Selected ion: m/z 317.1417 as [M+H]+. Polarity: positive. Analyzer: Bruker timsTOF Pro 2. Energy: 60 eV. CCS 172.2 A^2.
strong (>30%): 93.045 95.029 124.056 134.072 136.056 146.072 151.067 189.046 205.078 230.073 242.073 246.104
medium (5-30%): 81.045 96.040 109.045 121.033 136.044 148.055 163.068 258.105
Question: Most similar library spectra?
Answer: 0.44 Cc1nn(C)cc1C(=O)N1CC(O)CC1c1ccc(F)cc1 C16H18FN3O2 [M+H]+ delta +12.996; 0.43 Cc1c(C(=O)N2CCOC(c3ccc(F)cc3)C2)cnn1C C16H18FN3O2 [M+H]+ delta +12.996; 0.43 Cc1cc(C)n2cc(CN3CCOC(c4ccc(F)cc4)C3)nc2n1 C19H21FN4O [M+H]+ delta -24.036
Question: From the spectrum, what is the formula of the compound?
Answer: C16H17FN4O2
Question: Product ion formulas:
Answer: 246.104 C13H13FN3O+, 230.073 C12H9FN3O+, 189.046 C10H6FN2O+, 95.029 C6H4F+, 93.045 C5H5N2+
Question: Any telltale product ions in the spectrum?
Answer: 109.045 = fluorobenzyl
Question: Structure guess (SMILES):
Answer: CN1CCC(N(C)c2nccc(Oc3ccc(F)cc3)n2)C1=O
